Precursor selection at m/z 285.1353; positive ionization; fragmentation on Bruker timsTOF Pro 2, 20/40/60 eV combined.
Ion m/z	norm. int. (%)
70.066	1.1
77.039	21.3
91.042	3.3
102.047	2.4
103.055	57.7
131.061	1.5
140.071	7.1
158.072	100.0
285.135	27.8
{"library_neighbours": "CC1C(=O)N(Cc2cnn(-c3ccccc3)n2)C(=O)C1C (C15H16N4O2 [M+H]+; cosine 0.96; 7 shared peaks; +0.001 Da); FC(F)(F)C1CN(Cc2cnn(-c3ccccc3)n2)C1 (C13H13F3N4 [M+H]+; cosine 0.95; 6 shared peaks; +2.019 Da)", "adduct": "[M+H]+", "formula": "C15H16N4O2", "groups": "imide, benzene ring", "smiles": "CC1(C)CC(=O)N(Cc2cnn(-c3ccccc3)n2)C1=O", "name": "3,3-dimethyl-1-[(2-phenyl-2H-1,2,3-triazol-4-yl)methyl]pyrrolidine-2,5-dione"}
